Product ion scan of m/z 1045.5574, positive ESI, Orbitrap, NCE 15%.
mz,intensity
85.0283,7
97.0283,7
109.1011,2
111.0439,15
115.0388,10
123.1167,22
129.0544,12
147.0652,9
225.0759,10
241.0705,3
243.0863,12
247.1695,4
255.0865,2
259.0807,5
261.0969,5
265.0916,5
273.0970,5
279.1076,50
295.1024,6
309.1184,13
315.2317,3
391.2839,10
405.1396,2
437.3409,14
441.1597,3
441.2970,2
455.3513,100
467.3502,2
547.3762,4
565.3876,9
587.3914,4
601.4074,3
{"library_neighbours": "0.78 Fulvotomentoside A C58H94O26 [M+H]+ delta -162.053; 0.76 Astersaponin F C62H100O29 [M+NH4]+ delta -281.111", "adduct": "[M+H]+", "formula": "C52H84O21", "fragments": "455.3513 C30H47O3+, 437.3409 C30H45O2+, 309.1184 C12H21O9+, 279.1076 C11H19O8+, 147.0652 C6H11O4+, 129.0544 C6H9O3+, 115.0388 C5H7O3+, 111.0439 C6H7O2+", "class": "Lipids and lipid-like molecules > Prenol lipids", "smiles": "CC(C)=CC1CC(C)(O)C2C3CCC4C5(C)CCC(OC6OCC(O)C(OC7OC(CO)C(O)C(O)C7OC7OCC(O)C(O)C7O)C6OC6OC(C)C(O)C(O)C6O)C(C)(C)C5CCC4(C)C34COC2(C4)O1", "name": "Jujuboside B", "main_genus": "Ziziphus"}
